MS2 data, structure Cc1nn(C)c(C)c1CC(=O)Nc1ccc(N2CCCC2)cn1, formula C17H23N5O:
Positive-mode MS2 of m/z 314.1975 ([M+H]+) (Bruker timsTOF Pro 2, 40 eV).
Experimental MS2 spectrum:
strong (>30%): 123.0920
medium (5-30%): 164.1187 151.0870
weak (<5%): 147.0919 96.0684 95.0606
